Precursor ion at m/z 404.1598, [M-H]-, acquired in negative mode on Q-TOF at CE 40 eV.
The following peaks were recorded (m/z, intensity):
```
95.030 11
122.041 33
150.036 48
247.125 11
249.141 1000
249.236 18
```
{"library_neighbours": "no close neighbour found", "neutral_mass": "405.1664", "candidate_formulas": "C23H26ClF2NO (-0.1 ppm), C18H23F4N3O3 (-1.2 ppm), C21H22F3N3O2 (+1.6 ppm), C15H24F5N3O4 (-4.0 ppm), C11H26F3N9S2 (-8.4 ppm); 117 CHNOPSFCl formulas within 10 ppm", "formula": "C21H22F3N3O2", "fragments": "249.141 C14H18FN2O-, 150.036 C8H5FNO-, 122.041 C7H5FN-", "smiles": "C(C(=O)NCc1ccc(F)cc1)C1CCCN(C(=O)Nc2ccc(F)c(F)c2)C1", "name": "N-(3,4-difluorophenyl)-3-({[(4-fluorophenyl)methyl]carbamoyl}methyl)piperidine-1-carboxamide"}
